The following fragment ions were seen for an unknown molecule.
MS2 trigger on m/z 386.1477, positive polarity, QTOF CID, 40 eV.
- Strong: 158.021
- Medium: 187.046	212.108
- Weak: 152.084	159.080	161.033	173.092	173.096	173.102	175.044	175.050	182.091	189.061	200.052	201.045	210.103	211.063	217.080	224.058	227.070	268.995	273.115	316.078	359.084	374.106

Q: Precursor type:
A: [M+Na]+
Q: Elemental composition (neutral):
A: C21H21N3O3
Q: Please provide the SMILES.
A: COc1ccc2[nH]cc(C3=CCN(C(=O)c4ccc(C)[nH]c4=O)CC3)c2c1
